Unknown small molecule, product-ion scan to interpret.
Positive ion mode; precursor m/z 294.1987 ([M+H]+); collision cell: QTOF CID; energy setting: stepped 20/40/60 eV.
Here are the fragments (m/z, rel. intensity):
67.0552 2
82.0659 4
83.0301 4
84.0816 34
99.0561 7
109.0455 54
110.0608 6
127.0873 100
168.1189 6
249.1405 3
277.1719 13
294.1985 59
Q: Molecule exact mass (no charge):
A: 293.1903
Q: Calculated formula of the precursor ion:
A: C16H25FN3O+
Q: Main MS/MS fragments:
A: 127.0873 C6H11N2O+; 109.0455 C7H6F+; 84.0816 C5H10N+
Q: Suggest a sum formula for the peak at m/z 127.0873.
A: C6H11N2O+
Q: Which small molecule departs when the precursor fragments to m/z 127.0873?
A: C10H14FN
Q: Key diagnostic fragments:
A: 109.0455 = fluorobenzyl, 84.0816 = tetrahydropyridinium (piperidine type)
Q: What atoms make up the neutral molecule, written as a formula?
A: C16H24FN3O
Q: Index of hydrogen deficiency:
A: 6
Q: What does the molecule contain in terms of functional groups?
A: secondary amine, urea, benzene ring, piperidine, aryl fluoride
Q: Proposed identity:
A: 4-{[4-(2-fluorophenyl)butan-2-yl]amino}piperidine-1-carboxamide
Q: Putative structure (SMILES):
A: CC(CCc1ccccc1F)NC1CCN(C(N)=O)CC1
